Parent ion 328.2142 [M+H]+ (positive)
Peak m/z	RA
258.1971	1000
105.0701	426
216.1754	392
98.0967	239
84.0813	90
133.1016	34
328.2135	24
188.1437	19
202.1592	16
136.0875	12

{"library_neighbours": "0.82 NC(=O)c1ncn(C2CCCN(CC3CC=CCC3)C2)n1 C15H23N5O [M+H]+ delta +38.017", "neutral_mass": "327.2059", "formula": "C18H25N5O", "smiles": "Cc1ccccc1CCCN1CCCC(n2cnc(C(N)=O)n2)C1", "name": "1-{1-[3-(2-methylphenyl)propyl]piperidin-3-yl}-1H-1,2,4-triazole-3-carboxamide", "instrument": "Bruker timsTOF Pro 2", "collision_energy": "40 eV", "ccs": "172.5"}
